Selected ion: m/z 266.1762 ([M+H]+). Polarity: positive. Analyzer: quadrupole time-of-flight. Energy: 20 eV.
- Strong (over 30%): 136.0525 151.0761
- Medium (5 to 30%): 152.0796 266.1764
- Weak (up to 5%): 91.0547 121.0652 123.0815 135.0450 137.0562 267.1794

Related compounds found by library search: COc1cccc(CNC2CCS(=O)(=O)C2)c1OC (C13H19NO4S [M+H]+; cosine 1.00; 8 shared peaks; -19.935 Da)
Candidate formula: C15H23NO3
Which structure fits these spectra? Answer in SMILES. c1(CNC2CCC(O)CC2)cccc(OC)c1OC
